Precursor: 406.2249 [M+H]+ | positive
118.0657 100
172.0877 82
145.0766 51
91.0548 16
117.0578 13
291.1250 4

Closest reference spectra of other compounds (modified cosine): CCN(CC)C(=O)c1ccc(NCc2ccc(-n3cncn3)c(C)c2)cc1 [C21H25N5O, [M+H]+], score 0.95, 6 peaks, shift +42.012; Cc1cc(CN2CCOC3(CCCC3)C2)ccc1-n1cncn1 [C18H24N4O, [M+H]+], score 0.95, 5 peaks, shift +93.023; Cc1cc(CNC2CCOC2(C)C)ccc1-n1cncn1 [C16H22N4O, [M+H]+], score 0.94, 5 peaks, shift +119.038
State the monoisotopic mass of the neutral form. 405.2165
Formula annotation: C23H27N5O2
List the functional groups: amide; aniline nitrogen; benzene ring; morpholine
Give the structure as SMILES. Cc1cc(CNc2ccc(C(=O)N3CC(C)OC(C)C3)cc2)ccc1-n1cncn1
Instrument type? Bruker timsTOF Pro 2
Energy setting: 60 eV
CCS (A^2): 197.4
